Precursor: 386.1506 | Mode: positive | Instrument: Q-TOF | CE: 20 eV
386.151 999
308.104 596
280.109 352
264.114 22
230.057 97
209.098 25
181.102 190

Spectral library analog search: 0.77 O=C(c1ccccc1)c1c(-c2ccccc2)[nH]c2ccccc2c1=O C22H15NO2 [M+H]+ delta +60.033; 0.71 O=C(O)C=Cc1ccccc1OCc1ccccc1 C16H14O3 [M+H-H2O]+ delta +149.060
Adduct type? [M+H]+
Monoisotopic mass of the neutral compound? 385.1426
Possible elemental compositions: C10H18F3N9O4 (-0.2 ppm), C23H19N3O3 (+1.8 ppm), C19H25ClFNO4 (-5.9 ppm), C17H30Cl2FNOS (+6.2 ppm), C18H25F2N3S2 (-6.4 ppm); 107 CHNOPSFCl formulas within 10 ppm
Determine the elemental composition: C23H19N3O3
Assign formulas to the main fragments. 308.104 C17H14N3O3+; 280.109 C16H14N3O2+; 181.102 C14H13+
Which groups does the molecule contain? amide; benzene ring
Compound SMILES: c1(NC(=O)C(C)(c2ccccc2)c2ccccc2)cccc(-c2noc(=O)[nH]2)c1
